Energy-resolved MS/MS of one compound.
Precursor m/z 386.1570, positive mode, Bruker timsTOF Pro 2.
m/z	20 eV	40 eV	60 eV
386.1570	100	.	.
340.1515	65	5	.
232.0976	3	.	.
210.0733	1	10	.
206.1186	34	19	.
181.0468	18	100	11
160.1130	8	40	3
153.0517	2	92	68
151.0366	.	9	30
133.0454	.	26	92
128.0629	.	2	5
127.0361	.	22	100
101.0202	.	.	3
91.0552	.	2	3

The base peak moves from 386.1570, C22H22F2NO3+, at the lowest energy to 127.0361, C7H5F2+, at the highest.
Give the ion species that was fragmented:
[M+H]+
What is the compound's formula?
C22H21F2NO3
Structural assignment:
O=C(C1CC1c1cc(F)ccc1F)N1CCC(C(=O)O)(c2ccccc2)CC1
